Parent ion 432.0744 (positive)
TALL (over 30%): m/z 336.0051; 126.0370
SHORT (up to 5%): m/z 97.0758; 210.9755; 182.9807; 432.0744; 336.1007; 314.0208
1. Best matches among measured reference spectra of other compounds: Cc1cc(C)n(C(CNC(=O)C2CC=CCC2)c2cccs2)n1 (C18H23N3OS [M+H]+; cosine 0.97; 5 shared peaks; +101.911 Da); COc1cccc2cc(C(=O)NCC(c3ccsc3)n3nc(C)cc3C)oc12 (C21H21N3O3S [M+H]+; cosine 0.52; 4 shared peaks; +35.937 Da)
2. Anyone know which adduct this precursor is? [M+H]+
3. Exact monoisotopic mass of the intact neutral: 431.0667
4. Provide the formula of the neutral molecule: C20H22BrN3OS
5. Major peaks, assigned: 336.0051 C15H15BrNOS+; 210.9755 C9H8BrO+; 126.0370 C6H8NS+; 97.0758 C5H9N2+
6. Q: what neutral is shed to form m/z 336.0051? C5H8N2
7. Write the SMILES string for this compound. Cc1cc(C)n(C(CNC(=O)CCc2ccccc2Br)c2cccs2)n1
8. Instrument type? Orbitrap ID-X
9. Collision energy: 20% (normalized)
